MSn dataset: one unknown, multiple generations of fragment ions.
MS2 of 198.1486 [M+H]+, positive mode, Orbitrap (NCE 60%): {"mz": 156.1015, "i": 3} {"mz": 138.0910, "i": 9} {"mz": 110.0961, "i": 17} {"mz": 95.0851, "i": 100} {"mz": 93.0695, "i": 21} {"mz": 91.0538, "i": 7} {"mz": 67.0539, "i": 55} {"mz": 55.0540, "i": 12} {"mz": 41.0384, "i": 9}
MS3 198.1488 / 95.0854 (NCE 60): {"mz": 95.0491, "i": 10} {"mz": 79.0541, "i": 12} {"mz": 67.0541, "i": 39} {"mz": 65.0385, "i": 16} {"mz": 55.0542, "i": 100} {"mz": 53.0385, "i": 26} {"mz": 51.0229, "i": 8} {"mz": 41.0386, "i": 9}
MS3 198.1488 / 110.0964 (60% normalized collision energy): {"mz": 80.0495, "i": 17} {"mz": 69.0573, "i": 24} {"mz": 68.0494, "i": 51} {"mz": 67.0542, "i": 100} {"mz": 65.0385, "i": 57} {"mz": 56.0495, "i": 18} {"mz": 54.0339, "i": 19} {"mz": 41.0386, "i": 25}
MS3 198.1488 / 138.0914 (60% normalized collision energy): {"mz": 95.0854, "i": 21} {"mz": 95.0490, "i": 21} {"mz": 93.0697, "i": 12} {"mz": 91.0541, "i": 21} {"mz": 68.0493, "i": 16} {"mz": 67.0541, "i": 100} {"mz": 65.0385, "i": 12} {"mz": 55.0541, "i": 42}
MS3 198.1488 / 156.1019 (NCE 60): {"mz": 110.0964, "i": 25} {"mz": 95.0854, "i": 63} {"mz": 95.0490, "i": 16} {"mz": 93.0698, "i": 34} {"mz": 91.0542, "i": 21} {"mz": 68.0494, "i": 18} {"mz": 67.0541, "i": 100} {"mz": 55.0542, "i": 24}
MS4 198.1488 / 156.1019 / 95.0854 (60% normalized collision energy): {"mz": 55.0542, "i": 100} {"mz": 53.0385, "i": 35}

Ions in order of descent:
C11H20NO2+, minus C4H9NO2 gives C7H11+
C11H20NO2+, minus C4H8O2 gives C7H12N+
C11H20NO2+, minus C3H8O gives C8H12NO+
C11H20NO2+, minus C3H6 gives C8H14NO2+, minus CH3NO2 gives C7H11+
Identify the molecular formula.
C11H19NO2
Structure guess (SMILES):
CC(C)N1C2CCC1CC(C(=O)O)C2
